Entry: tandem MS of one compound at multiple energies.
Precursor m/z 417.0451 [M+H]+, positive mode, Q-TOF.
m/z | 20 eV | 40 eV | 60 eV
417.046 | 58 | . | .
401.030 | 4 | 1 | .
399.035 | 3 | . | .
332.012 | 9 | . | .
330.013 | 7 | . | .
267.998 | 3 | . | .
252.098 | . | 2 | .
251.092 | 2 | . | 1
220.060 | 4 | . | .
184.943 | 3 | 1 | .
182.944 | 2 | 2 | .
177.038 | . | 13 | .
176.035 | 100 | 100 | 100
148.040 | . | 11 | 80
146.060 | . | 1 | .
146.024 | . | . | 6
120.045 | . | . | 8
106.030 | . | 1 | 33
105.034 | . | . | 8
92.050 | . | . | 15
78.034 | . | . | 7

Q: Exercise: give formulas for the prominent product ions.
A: 176.035 C9H6NO3+; 148.040 C8H6NO2+; 106.030 C6H4NO+; 92.050 C6H6N+
Q: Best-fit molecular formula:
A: C19H17BrN2O4
Q: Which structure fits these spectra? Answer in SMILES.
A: O=C1COc2ccc(C(=O)N3CCOC(c4ccc(Br)cc4)C3)cc2N1
Q: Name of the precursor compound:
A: 6-[2-(4-bromophenyl)morpholine-4-carbonyl]-3,4-dihydro-2H-1,4-benzoxazin-3-one
